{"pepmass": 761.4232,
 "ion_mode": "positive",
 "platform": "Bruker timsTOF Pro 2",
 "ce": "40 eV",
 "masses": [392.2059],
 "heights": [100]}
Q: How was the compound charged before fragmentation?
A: [2M+Na]+
Q: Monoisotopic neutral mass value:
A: 369.2165
Q: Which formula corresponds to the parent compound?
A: C20H27N5O2
Q: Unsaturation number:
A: 10
